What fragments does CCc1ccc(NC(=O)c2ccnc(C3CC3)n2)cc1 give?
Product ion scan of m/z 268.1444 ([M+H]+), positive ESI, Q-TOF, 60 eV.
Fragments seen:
77.0397, 369 C6H5+
78.0349, 35
79.0303, 42 C4H3N2+
79.0425, 100
79.0551, 147 C6H7+
91.0556, 37 C7H7+
92.0381, 72 C5H4N2+
92.0501, 278 C6H6N+
93.0581, 97 C6H7N+
103.0555, 129 C8H7+
105.0457, 40 C6H5N2+
106.0662, 221 C7H8N+
117.0457, 35 C7H5N2+
117.0581, 76 C8H7N+
118.0542, 59 C7H6N2+
119.0615, 1000 C7H7N2+
130.0655, 33 C9H8N+
140.0510, 45
141.0581, 43
169.0528, 51
Ion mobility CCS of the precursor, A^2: 173.3
